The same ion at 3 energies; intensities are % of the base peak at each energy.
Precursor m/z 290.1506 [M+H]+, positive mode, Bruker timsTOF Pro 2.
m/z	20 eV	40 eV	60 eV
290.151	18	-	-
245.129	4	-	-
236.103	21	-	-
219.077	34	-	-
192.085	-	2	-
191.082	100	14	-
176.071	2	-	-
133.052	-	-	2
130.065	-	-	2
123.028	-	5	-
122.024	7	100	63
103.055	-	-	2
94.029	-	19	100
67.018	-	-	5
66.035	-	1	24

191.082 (C10H11N2O2+) dominates at low energy and 94.029 (C5H4NO+) at high energy.
Question: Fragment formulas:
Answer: 236.103 C11H14N3O3+, 219.077 C11H11N2O3+, 191.082 C10H11N2O2+, 122.024 C6H4NO2+, 94.029 C5H4NO+, 66.035 C4H4N+
Question: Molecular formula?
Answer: C15H19N3O3
Question: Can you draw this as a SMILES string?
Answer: NC(=O)C1CCCN1C(=O)c1ccnc(OC2CCC2)c1
